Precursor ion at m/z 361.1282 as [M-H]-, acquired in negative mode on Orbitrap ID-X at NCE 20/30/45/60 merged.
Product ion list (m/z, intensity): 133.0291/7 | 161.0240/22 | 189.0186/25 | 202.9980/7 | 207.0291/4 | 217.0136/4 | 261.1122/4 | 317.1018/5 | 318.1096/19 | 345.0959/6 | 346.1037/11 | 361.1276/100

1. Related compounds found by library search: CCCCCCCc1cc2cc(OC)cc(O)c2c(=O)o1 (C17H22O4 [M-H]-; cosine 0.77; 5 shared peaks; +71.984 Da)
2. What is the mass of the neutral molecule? 362.1366
3. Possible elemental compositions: C19H22O7 (-3.0 ppm), C15H19ClN8O (-4.3 ppm), C15H23F5O2S (+4.4 ppm); 51 CHNOPSFCl formulas within 5 ppm
4. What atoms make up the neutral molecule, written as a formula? C19H22O7
5. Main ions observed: 346.1037 C18H18O7-; 318.1096 C17H18O6-; 189.0186 C10H5O4-
6. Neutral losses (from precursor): CH3 (a methyl radical) to 346.1037
7. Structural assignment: CCCCCCOC(=O)c1cc(=O)c(O)c2c(O)c(O)c(OC)cc2c1
8. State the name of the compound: CU-CPT22
